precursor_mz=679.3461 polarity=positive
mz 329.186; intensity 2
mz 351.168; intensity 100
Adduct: [2M+Na]+
Formula: C19H24N2O3
Fragments: 351.168 C19H24N2NaO3+
Instrument: Bruker timsTOF Pro 2
Collision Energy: 20 eV
Ccs: 269.1
